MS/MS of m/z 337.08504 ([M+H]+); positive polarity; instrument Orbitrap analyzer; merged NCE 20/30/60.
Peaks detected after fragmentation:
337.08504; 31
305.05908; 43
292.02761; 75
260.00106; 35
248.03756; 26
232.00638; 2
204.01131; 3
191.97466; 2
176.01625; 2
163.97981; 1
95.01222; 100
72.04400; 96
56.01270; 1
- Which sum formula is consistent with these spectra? C15H16N2O5S
- Write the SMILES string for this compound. C(=O)(Nc1sc(C(=O)N(C)C)c(C)c1C(=O)OC)c1ccco1
